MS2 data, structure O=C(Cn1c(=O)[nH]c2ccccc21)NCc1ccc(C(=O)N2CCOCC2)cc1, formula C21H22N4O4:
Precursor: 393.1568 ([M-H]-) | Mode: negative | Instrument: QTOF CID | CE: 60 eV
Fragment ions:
145.0406 100 C8H5N2O-
133.0407 78 C7H5N2O-
117.0458 75 C7H5N2-
132.0329 25 C7H4N2O-
147.0569 14 C8H7N2O-
190.0864 4 C11H12NO2-
